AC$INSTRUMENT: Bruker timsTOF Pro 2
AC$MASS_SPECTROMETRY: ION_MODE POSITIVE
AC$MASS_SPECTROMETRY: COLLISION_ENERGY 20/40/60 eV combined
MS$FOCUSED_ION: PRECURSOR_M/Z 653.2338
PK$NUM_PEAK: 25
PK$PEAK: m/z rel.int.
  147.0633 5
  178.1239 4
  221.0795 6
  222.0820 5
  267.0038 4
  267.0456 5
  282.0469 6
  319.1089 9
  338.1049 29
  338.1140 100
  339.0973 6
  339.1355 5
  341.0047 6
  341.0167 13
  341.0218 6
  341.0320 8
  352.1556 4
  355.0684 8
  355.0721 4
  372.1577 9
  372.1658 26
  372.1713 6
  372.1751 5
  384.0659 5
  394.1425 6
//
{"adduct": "[2M+Na]+", "neutral_mass": "315.1219", "formula": "C16H17N3O4", "precursor_ion": "C32H34N6NaO8+", "smiles": "O1CCN(C(=O)c2ccccc2-n2cccn2)CC1CC(=O)O"}
